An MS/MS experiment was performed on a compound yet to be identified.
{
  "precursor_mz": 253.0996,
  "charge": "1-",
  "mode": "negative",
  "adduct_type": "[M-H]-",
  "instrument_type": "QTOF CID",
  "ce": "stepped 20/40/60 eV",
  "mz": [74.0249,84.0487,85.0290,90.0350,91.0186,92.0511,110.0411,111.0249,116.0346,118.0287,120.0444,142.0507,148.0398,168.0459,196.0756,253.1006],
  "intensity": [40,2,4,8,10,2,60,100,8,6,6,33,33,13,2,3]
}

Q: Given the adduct [M-H]-, what is the neutral mass? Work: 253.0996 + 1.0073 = 254.1069 Da.
Accurate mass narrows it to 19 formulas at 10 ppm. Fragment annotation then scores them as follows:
C12H15FN2O3 +0.8 ppm, 95%
C6H16FN6O2P +4.9 ppm, 94%
C15H14N2O2 +5.3 ppm, 68%
C7H18N4O4S +7.9 ppm, 79%
Fragment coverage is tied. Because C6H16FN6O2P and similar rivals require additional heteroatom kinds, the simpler C12H15FN2O3 is chosen (+0.8 ppm; RDBE 6).
Which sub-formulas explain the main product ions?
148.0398 C8H6NO2-, loss of C4H8FNO
142.0507 C6H8NO3-, loss of C6H6FN
120.0444 C7H6NO-, loss of C5H8FNO2
111.0249 C6H4FO-, loss of C6H10N2O2
91.0186 C6H3O-, loss of C6H11FN2O2
90.0350 C6H4N-, loss of C6H10FNO3
74.0249 C2H4NO2-, loss of C10H10FNO
Q: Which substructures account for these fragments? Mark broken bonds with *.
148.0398 *NC(=O)COc1ccccc1*
142.0507 *OCC(=O)NC(C)CC(*)=O
111.0249 *Oc1ccccc1F
91.0186 *Oc1ccccc1*
Conclusion: 3-[2-(2-fluorophenoxy)acetamido]butanamide, C12H15FN2O3, CC(CC(N)=O)NC(=O)COc1ccccc1F.
